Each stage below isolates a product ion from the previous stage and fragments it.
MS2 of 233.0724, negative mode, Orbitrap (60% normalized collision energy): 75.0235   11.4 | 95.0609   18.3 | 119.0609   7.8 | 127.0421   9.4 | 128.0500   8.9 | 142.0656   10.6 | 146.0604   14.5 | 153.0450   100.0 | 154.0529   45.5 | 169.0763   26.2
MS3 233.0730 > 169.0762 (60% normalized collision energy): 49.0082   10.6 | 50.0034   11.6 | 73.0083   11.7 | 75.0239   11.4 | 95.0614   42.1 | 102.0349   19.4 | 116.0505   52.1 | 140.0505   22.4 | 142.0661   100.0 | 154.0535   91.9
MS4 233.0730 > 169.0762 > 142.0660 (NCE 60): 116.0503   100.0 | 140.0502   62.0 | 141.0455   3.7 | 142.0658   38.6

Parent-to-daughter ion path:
C12H10FN2O2- -(CHFO2)-> C11H9N2- -(CHN)-> C10H8N-
adduct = [M-H]-
formula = C12H11FN2O2
smiles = Cc1cc(C)n(-c2ccc(C(=O)O)cc2F)n1
